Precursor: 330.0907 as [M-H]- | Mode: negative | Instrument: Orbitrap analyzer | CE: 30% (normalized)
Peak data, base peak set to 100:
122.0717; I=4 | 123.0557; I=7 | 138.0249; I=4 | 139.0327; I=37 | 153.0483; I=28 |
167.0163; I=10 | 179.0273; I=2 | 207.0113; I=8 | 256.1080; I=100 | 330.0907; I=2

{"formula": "C16H17N3O3S", "smiles": "COC(=O)c1cccc(NC(=O)CSc2cc(C)nc(C)n2)c1"}
